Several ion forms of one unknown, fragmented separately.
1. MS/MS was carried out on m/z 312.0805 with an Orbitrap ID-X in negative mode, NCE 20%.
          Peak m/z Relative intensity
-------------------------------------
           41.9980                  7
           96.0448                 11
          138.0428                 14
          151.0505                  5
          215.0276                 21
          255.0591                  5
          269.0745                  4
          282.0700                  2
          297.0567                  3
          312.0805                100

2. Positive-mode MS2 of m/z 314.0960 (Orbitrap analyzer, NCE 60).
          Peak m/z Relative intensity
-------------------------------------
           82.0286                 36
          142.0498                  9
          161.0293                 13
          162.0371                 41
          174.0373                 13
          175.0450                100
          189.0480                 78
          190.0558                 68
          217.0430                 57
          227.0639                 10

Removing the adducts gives 313.0878 from 312.0805 as [M-H]-, 313.0887 from 314.0960 as [M+H]+.
1. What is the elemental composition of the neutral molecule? C16H15N3O2S
2. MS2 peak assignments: from the [M+H]+ precursor, 217.0430 C11H9N2OS+, 190.0558 C10H10N2S+, 189.0480 C10H9N2S+, 175.0450 C10H9NS+, 162.0371 C9H8NS+
3. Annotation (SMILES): Cc1noc(C)c1C(=O)NCc1ccnc(-c2cccs2)c1
